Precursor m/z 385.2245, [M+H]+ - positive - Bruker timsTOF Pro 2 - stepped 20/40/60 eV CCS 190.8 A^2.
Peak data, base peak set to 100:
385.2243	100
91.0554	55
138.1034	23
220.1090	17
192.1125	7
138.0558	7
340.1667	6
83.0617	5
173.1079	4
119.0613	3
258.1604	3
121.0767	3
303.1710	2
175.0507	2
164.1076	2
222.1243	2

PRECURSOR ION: C21H29N4O3+
FORMULA: C21H28N4O3
RDBE: 10
GROUPS: amide, lactam, methoxy, benzene ring, imidazole
SMILES: CCN1C(=O)CC(C(=O)N(CCOC)Cc2ccccc2)C1c1nccn1C
